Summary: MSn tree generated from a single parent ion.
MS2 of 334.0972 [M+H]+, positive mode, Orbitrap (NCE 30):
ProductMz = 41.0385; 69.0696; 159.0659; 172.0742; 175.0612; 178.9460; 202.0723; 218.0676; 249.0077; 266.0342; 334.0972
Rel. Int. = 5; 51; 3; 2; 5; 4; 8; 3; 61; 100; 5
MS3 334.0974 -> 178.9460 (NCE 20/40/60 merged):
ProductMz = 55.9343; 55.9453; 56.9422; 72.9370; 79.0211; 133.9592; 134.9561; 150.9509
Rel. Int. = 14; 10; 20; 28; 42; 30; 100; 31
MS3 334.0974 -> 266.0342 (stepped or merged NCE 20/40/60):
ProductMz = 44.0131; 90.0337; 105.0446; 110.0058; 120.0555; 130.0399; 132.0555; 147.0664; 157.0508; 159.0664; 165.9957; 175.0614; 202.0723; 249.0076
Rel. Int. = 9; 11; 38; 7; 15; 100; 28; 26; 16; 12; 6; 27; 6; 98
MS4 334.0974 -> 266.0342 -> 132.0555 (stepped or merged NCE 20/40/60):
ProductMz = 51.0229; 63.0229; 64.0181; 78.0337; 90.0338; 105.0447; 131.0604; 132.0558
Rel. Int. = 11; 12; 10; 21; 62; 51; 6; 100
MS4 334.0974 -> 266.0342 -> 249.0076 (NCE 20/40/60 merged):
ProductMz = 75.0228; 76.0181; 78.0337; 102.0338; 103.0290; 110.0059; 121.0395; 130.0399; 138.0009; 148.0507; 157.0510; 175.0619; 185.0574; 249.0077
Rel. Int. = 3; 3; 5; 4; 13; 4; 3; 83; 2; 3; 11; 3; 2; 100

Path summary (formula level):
C14H16N5O3S+ -(C5H8)-> C9H8N5O3S+ -(H3N)-> C9H5N4O3S+
Q: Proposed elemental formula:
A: C14H15N5O3S
Q: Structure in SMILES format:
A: CC1(NC(=O)c2ccc3c(c2)S(=O)(=O)Nc2ncnn2-3)CCC1
